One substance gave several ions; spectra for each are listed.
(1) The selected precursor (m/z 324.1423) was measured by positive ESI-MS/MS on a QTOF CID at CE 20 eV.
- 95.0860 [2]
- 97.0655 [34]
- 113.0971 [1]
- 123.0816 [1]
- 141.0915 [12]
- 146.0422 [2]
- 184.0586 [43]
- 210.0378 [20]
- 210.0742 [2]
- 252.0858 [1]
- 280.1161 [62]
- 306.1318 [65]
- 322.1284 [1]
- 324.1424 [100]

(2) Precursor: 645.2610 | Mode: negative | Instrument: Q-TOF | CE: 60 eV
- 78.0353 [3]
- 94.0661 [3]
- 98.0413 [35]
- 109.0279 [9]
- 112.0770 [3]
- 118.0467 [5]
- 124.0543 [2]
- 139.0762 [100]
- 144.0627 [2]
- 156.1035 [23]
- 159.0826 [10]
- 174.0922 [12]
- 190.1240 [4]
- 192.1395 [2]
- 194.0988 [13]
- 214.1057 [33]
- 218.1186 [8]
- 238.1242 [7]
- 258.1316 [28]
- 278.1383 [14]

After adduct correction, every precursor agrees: 323.1350 from 324.1423 as [M+H]+; 323.1341 from 645.2610 as [2M-H]-.
formula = C14H20F3NO4
fragments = from the [2M-H]- precursor, 258.1316 C13H18F2NO2-; 174.0922 C11H12NO-; 156.1035 C8H14NO2-; 139.0762 C8H11O2-; 109.0279 C4H4F3-
smiles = CC1OC(C)C(C(=O)N2CCC(C(=O)O)(C(F)(F)F)C2)C1C
